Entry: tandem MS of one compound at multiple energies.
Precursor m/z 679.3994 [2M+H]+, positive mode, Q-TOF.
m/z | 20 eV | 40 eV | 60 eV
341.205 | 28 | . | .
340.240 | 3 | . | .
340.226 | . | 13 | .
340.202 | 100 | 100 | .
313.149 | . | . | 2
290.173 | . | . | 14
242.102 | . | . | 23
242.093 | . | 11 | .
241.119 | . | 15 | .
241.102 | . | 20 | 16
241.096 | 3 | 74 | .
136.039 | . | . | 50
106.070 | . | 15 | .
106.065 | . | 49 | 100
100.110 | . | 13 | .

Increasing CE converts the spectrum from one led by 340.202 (C20H26N3O2+) to one led by 106.065 (C7H8N+).
formula: C20H25N3O2
smiles: Cc1cc(=O)[nH]cc1C(=O)Nc1ccc(CN2CCCCCC2)cc1
